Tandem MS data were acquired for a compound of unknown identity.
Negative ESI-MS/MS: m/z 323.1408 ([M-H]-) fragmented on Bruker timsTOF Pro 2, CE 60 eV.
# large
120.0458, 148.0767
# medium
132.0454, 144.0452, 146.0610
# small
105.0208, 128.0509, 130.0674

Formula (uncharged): C19H20N2O3. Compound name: N-[2-(8-hydroxy-1,2,3,4-tetrahydroquinolin-1-yl)-2-oxoethyl]-2-methylbenzamide. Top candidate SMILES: Cc1ccccc1C(=O)NCC(=O)N1CCCc2cccc(O)c21.
